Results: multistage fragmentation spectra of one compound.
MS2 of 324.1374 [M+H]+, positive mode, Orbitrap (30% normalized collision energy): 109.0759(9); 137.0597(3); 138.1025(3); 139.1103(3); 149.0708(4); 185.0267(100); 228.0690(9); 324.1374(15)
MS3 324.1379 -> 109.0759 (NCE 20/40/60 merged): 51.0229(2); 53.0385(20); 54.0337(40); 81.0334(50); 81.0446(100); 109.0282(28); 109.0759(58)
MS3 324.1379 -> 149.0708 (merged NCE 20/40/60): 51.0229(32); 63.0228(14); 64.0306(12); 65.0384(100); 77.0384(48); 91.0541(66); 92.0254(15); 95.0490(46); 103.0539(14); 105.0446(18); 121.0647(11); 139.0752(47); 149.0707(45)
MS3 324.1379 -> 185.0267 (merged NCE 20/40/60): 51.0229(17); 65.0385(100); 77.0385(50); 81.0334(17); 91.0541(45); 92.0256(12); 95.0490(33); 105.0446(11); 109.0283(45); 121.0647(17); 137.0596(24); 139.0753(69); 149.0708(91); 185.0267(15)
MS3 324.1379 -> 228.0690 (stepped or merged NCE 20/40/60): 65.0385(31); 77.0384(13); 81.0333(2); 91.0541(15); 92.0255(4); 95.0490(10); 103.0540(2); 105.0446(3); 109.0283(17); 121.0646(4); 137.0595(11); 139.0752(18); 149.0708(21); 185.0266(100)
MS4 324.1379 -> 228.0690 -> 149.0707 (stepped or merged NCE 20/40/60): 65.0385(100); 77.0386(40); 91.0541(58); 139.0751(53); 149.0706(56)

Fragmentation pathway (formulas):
C15H22N3O3S+ -(C9H13NO3S)-> C6H9N2+
C15H22N3O3S+ -(C7H13N3)-> C8H9O3S+
C15H22N3O3S+ -(C5H8N2)-> C10H14NO3S+
Candidate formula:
C15H21N3O3S
Inferred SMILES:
c1nn(CC)cc1CN(C)S(=O)(=O)c1ccc(OCC)cc1
